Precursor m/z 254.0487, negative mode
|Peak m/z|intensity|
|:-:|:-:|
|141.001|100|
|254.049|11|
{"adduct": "[M-H]-", "candidate_formulas": "C9H15F2NOS2 (-1.3 ppm), C12H6FN5O (+1.3 ppm), C14H10ClN3 (-1.4 ppm), C11H13NO4S (-2.2 ppm), C12H14FNS2 (+3.2 ppm); 8 CHNOPSFCl formulas within 5 ppm", "formula": "C11H13NO4S", "fragments": "141.001 C6H5O2S-", "rdbe": "6", "class": "Organic acids and derivatives > Carboxylic acids and derivatives", "smiles": "O=C(O)C1CCCN1S(=O)(=O)c1ccccc1", "instrument": "Orbitrap ID-X", "collision_energy": "NCE 20%"}
